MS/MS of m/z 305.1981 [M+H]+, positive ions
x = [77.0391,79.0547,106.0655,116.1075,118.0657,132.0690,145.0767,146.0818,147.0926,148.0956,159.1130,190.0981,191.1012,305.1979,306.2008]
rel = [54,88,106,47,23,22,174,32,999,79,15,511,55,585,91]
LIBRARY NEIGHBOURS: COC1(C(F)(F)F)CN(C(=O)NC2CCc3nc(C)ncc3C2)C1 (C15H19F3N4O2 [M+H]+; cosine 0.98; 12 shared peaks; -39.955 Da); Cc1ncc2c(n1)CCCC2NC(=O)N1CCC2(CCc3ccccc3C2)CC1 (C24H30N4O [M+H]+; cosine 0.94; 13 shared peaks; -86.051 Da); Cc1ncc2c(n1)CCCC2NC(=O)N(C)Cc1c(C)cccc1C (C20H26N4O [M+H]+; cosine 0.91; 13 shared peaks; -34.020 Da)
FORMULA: C16H24N4O2
SMILES: C1Cc2nc(C)ncc2CC1NC(=O)N1CC(OC(C)C)C1
INSTRUMENT: Bruker timsTOF Pro 2
COLLISION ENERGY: stepped 20/40/60 eV
CCS: 181.4
